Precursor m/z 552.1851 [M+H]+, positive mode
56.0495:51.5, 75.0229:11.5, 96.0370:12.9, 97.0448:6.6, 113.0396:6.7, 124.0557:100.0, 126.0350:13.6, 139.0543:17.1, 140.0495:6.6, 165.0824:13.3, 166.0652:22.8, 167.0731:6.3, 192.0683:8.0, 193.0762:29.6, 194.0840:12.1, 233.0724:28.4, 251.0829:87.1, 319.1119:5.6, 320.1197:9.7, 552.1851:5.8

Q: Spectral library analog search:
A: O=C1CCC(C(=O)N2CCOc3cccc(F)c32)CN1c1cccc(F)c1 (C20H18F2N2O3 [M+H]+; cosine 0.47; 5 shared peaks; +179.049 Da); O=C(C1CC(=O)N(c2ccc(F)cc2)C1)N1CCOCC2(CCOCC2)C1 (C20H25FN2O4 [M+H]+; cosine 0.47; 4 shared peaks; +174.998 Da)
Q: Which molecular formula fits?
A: C31H23F2N5O3
Q: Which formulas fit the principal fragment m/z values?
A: 233.0724 C12H10FN2O2+; 193.0762 C13H9N2+; 126.0350 C6H5FNO+
Q: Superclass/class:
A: Benzene and substituted derivatives / Anilides
Q: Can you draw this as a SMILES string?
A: Cc1c(C(=O)Nc2ccc(Oc3ccnc4[nH]cc(-c5ccccc5)c34)c(F)c2)c(=O)n(-c2ccc(F)cc2)n1C
Q: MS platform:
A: Orbitrap ID-X, MSn scans merged into one pseudo-MS2
Q: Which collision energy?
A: NCE 20/40/45/60 merged
